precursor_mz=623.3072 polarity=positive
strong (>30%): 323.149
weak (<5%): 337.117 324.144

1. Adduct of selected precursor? [2M+Na]+
2. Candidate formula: C16H20N4O2
3. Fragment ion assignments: 323.149 C16H20N4NaO2+
4. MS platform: Bruker timsTOF Pro 2
5. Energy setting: 40 eV
6. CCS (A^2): 205.2
